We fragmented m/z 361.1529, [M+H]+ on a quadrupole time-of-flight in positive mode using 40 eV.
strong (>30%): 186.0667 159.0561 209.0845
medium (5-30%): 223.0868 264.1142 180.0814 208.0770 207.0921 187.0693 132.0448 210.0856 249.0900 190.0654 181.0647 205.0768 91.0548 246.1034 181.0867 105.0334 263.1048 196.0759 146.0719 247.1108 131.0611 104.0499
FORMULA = C18H16N8O
SMILES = Cc1nnnn1-c1cccc(NC(=O)c2ccccc2Cn2cncn2)c1
